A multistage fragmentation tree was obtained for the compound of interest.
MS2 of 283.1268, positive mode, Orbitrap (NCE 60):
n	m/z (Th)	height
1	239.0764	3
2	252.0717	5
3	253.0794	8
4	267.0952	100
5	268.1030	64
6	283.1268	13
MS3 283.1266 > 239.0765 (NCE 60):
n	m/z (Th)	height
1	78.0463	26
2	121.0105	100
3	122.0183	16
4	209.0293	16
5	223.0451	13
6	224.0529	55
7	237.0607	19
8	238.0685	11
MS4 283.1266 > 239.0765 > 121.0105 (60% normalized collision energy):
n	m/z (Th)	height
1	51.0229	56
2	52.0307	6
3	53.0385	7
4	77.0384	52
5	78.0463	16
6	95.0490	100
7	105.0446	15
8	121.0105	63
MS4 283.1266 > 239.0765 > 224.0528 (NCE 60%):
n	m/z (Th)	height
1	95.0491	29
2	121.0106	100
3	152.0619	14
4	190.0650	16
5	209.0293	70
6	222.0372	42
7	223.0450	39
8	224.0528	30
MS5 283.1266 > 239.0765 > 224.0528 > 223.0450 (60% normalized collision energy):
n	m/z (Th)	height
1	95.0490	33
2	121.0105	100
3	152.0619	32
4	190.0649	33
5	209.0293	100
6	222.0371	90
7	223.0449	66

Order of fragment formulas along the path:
C17H19N2S+ -(C2H6N)-> C15H13NS+ -(CH3)-> C14H10NS+ -(H)-> C14H9NS+
1. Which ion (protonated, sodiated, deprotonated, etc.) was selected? [M]+
2. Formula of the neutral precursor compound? C17H19N2S+
3. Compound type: Benzothiazoles
4. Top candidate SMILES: Cc1ccc2c(c1)sc(-c1ccc(N(C)C)cc1)[n+]2C
